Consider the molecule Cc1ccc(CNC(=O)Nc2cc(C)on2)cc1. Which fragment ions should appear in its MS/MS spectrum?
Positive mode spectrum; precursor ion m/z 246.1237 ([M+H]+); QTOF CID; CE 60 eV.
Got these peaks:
77.039 : 1000 C6H5+
79.054 : 672 C6H7+
89.040 : 25 C7H5+
91.054 : 57 C7H7+
91.062 : 20
103.055 : 394 C8H7+
105.070 : 782 C8H9+
115.054 : 99
143.071 : 26
144.080 : 26
